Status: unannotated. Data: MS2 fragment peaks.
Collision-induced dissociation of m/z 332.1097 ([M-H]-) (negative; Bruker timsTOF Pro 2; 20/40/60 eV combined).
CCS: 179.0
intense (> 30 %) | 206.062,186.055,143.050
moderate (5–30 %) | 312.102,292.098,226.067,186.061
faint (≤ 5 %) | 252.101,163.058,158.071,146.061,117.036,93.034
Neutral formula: C18H17F2NO3
2D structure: O=C(NCc1ccc(O)cc1)C1Cc2ccccc2OC1C(F)F
